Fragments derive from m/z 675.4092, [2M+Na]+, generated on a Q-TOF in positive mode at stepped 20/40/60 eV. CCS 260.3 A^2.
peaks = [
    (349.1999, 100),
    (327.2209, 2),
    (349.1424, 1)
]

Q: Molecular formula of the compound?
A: C19H26N4O
